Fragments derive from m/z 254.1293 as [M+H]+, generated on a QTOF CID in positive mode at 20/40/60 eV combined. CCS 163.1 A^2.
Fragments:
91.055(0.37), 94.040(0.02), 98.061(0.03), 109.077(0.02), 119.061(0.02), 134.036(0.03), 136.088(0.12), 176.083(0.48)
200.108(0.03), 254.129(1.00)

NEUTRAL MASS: 253.1215
FORMULA: C15H15N3O
GROUPS: nitrile, benzene ring, pyrrolidine
SMILES: N#Cc1nc(Cc2ccccc2)oc1N1CCCC1
